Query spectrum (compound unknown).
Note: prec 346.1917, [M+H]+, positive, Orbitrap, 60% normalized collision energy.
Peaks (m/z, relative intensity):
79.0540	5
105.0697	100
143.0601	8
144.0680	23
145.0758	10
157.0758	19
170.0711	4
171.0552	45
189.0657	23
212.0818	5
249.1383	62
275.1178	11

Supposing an [M+H]+ ion, M works out to 346.1917 - 1.0073 = 345.1844 Da.
With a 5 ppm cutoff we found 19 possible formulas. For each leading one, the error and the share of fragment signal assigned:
C14H25ClFN7 +0.1 ppm, 60%
C22H23N3O +0.9 ppm, 93%
C12H21F2N9O +2.1 ppm, 67%
C19H24FN3O2 -2.4 ppm, 77%
C12H24FN9S -4.4 ppm, 63%
Of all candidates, C22H23N3O explains the product ions best (+0.9 ppm, RDBE 13).
Annotated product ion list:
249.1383 C17H17N2+, loss of C5H7NO
171.0552 C10H7N2O+, loss of C12H17N
157.0758 C10H9N2+, loss of C12H15NO
144.0680 C9H8N2+, loss of C13H16NO
105.0697 C8H9+, loss of C14H15N3O
Portions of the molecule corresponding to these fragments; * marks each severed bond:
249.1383 *c1cc(-c2ccncc2)cn1Cc1ccccc1C
171.0552 *C(=O)c1cc(-c2ccncc2)cn1*
157.0758 *Cn1cc(-c2ccncc2)cc1*
144.0680 *c1cc(-c2ccncc2)cn1*
Matched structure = N-(CYCLOPROPYLMETHYL)-1-[(2-METHYLPHENYL)METHYL]-4-(PYRIDIN-4-YL)-1H-PYRROLE-2-CARBOXAMIDE, C22H23N3O, Cc1ccccc1Cn1cc(-c2ccncc2)cc1C(=O)NCC1CC1
